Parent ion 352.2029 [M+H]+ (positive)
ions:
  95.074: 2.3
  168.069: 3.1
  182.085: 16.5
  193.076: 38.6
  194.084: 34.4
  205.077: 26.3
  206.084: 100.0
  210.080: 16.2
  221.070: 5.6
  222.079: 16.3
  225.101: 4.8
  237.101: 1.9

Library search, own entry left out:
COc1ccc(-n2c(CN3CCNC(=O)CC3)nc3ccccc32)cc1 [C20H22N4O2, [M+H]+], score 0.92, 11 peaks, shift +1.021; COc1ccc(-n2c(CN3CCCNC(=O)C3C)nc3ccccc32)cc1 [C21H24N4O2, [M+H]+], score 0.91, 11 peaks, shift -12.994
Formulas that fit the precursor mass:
C21H25N3O2 (+2.7 ppm), C16H25F4N3O (+6.4 ppm), C26H25N (-8.8 ppm); 31 CHNOPSFCl formulas within 10 ppm
Give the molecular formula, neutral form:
C21H25N3O2
Precursor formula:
C21H26N3O2+
What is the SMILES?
c12ccccc1n(-c1ccc(OC)cc1)c(CN(C)CC1(CO)CC1)n2
Instrument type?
Bruker timsTOF Pro 2
Which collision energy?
60 eV
CCS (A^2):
187.1
